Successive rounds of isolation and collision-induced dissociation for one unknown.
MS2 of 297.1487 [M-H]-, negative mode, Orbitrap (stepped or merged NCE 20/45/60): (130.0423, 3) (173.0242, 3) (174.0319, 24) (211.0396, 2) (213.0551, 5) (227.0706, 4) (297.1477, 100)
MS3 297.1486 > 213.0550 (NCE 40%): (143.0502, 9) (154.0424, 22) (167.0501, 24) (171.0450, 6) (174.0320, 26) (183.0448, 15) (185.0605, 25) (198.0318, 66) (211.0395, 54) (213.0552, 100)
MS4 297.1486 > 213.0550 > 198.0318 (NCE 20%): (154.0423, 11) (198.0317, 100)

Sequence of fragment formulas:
C19H21O3- -(C6H12)-> C13H9O3- -(CH3)-> C12H6O3-
Best-fit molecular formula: C19H22O3. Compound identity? Ostruthin. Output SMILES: CC(C)=CCCC(C)=CCc1cc2ccc(=O)oc2cc1O.
